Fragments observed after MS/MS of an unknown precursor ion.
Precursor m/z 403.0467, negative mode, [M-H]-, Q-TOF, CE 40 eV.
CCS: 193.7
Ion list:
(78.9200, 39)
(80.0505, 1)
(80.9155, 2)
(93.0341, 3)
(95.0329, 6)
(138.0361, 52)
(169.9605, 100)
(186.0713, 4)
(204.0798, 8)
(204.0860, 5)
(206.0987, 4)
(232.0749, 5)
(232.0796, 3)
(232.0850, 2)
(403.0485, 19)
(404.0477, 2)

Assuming [M-H]-, what neutral mass results? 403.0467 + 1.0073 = 404.0540 Da.
Allowing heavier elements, C19H18BrFN2O2 fits at +1.0 ppm (RDBE 11).
With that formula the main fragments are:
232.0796 C13H11FNO2-, loss of C6H6BrN
206.0987 C12H13FNO-, loss of C7H4BrNO
186.0713 C12H9FN-, loss of C7H8BrNO2
169.9605 C6H5BrN-, loss of C13H12FNO2
138.0361 C7H5FNO-, loss of C12H12BrNO
93.0341 C6H5O-, loss of C13H12BrFN2O
78.9200 Br-, loss of C19H17FN2O2; bromide
Fragment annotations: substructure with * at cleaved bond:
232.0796 *C(=O)C1CCN(C(=O)c2ccc(F)cc2)CC1
206.0987 *C1CCN(C(=O)c2ccc(F)cc2)CC1
169.9605 *Nc1cccc(Br)c1
138.0361 *N(*)C(=O)c1ccc(F)cc1
Assigned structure O=C(Nc1cccc(Br)c1)C1CCN(C(=O)c2ccc(F)cc2)CC1; molecular formula C19H18BrFN2O2.
